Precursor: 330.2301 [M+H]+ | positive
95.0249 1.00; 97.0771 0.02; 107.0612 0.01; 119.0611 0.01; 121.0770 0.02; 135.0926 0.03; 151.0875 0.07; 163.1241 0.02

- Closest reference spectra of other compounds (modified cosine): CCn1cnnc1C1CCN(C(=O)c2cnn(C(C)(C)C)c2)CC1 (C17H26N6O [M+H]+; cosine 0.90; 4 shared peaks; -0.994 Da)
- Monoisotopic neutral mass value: 329.2216
- Proposed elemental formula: C18H27N5O
- Fragment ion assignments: 151.0875 C8H11N2O+; 95.0249 C4H3N2O+
- Determine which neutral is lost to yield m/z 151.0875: C10H17N3
- What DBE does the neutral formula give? 8
- Write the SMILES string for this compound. CCn1ccnc1C1CCCCN1C(=O)c1cnn(CC(C)C)c1
- What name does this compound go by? 2-(1-ethyl-1H-imidazol-2-yl)-1-[1-(2-methylpropyl)-1H-pyrazole-4-carbonyl]piperidine
- Instrument: Bruker timsTOF Pro 2
- Energy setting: 60 eV
- CCS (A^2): 185.3
